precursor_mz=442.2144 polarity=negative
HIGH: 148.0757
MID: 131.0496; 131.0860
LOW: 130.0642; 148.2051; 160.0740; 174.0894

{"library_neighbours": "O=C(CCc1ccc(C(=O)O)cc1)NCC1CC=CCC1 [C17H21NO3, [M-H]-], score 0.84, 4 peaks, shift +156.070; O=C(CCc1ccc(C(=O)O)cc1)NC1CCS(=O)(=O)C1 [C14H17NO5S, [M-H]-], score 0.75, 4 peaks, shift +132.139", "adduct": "[M+HCOO]-", "neutral_mass": "397.2166", "candidate_formulas": "C20H32ClF4N (+0.6 ppm), C23H28FN3O2 (-0.9 ppm), C20H29F2N3O3 (-3.8 ppm); 52 CHNOPSFCl formulas within 10 ppm", "formula": "C23H28FN3O2", "precursor_ion": "C24H29FN3O4-", "smiles": "O=C(CCc1ccccc1)N1CCCN(C(=O)NCCc2ccc(F)cc2)CC1", "instrument": "Bruker timsTOF Pro 2", "collision_energy": "60 eV", "ccs": "206.8"}
